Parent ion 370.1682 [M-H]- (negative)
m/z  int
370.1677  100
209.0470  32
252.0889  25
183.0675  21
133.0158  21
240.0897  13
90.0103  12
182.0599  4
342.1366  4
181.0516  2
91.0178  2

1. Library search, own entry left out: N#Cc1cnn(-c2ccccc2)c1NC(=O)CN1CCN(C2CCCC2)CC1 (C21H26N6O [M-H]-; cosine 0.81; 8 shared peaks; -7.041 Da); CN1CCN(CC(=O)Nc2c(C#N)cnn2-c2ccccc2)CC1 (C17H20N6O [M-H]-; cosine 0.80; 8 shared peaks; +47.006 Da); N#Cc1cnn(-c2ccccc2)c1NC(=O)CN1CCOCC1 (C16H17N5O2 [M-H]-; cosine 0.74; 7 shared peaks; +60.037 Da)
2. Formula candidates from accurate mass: C13H30ClN5O3S (-0.8 ppm), C22H21N5O (+2.3 ppm), C17H27FN3O3P (-5.2 ppm), C11H27ClFN9S (-7.5 ppm), C15H34NO3PS2 (+10.0 ppm); 54 CHNOPSFCl formulas within 10 ppm
3. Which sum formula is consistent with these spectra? C22H21N5O
4. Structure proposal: N#Cc1cnn(-c2ccccc2)c1NC(=O)CN1CCC1Cc1ccccc1
5. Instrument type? Bruker timsTOF Pro 2
6. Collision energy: stepped 20/40/60 eV
7. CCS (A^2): 192.3
